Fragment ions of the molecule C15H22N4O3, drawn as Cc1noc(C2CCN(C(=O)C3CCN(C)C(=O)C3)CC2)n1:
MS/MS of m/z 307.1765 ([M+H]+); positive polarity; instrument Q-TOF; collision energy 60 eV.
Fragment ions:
m/z 80.0498, int 8 (C5H6N+) | 81.0332, int 4 (C5H5O+) | 82.0653, int 21 (C5H8N+) | 83.0244, int 5 (C3H3N2O+) | 84.0812, int 75 (C5H10N+) | 94.0654, int 100 (C6H8N+) | 96.0450, int 22 (C5H6NO+) | 110.0238, int 7 (C5H4NO2+) | 110.0594, int 4 (C6H8NO+) | 112.0759, int 100 (C6H10NO+) | 122.0609, int 18 (C7H8NO+) | 140.0706, int 9 (C7H10NO2+) | 151.1103, int 5 (C10H15O+) | 168.1140, int 14 (C8H14N3O+)
